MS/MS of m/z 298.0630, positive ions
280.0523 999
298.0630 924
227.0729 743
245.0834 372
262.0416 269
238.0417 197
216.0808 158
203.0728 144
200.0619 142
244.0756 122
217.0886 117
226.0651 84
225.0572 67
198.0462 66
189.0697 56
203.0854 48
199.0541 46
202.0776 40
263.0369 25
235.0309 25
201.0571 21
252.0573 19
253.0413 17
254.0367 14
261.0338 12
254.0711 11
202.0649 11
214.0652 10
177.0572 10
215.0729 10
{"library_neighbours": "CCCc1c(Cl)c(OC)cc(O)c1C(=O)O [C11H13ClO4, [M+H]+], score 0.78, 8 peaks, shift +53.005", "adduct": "[M+H]+", "neutral_mass": "297.0557", "formula": "C17H12ClNO2", "fragments": "280.0523 C17H11ClNO+, 245.0834 C17H11NO+, 238.0417 C15H9ClN+", "neutral_losses": "H2O (water) to 280.0523", "smiles": "O=c1[nH]c2ccc(Cl)cc2c(-c2ccccc2)c1C(C)=O", "instrument": "Orbitrap ID-X, MSn scans merged into one pseudo-MS2", "collision_energy": "NCE 20/40/45/60 merged"}
